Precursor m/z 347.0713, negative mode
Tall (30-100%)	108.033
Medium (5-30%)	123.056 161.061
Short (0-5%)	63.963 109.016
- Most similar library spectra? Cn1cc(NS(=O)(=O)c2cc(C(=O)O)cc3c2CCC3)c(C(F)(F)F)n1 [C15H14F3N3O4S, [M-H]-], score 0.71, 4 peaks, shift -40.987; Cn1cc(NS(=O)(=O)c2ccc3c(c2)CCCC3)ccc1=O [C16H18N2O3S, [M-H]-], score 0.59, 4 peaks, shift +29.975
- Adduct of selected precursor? [M-H]-
- Formula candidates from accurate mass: C10H15F3N2O8 (+1.5 ppm), C16H16N2O5S (+1.7 ppm), C13H17F5O3S (-9.4 ppm); 112 CHNOPSFCl formulas within 10 ppm
- Formula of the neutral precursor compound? C16H16N2O5S
- Which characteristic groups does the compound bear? carboxylic acid, methoxy, sulfonamide, benzene ring, pyridine
- Identify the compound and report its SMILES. COc1ccc(NS(=O)(=O)c2cc(C(=O)O)cc3c2CCC3)cn1
- Instrument: Bruker timsTOF Pro 2
- Collision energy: 60 eV
- Collision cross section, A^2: 179.2
